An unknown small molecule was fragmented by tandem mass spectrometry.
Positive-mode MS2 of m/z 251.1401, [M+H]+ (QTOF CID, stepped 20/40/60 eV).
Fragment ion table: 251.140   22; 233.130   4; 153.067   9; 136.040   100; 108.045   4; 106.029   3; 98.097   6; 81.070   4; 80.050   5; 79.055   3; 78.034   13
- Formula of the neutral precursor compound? C13H18N2O3
- Give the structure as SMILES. COc1ncccc1C(=O)NC1CCC(CO)C1
